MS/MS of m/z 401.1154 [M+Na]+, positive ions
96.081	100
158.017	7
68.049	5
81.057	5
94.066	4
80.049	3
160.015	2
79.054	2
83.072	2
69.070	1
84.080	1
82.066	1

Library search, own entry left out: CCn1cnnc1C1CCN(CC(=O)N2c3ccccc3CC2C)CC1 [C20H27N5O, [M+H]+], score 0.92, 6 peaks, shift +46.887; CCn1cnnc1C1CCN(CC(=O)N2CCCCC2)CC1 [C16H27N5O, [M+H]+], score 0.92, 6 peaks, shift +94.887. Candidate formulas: C18H20ClFN4O2 (+0.8 ppm), C11H17ClF2N10O (+4.9 ppm), C22H14N6O (+8.6 ppm); 132 CHNOPSFCl formulas within 10 ppm. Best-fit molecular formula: C18H20ClFN4O2. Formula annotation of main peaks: 158.017 C7H6ClFN+; 96.081 C6H10N+; 68.049 C4H6N+. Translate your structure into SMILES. c1(Cl)ccc(F)c(NC(=O)CN2CCCCC2c2noc(C3CC3)n2)c1. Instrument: Bruker timsTOF Pro 2. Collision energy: 60 eV. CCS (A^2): 198.9.
